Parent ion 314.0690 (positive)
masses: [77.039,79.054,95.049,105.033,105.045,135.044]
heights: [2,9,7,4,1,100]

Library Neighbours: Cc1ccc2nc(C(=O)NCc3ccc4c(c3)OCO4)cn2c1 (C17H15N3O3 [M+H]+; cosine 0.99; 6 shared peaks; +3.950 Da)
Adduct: [M+H]+
Neutral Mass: 313.0618
Formula: C16H12ClN3O2
Fragments: 135.044 C8H7O2+, 105.033 C7H5O+, 95.049 C6H7O+, 79.054 C6H7+
Diagnostic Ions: 135.044 = methylenedioxybenzyl or methoxybenzoyl
Class: Organoheterocyclic compounds > Diazanaphthalenes > Benzodiazines
Smiles: Clc1ccc2ncnc(NCc3ccc4c(c3)OCO4)c2c1
Name: MBCQ
Instrument: Orbitrap ID-X
Collision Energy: NCE 60
